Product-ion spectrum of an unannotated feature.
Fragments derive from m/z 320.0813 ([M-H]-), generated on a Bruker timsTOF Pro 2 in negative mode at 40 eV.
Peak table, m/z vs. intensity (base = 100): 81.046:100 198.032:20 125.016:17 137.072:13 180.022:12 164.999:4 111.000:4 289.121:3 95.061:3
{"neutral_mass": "321.0880", "precursor_ion": "C15H15ClN3O3-", "formula": "C15H16ClN3O3", "rdbe": "9", "smiles": "Cc1cnn(CC(=O)N(CC(=O)O)Cc2ccc(Cl)cc2)c1"}
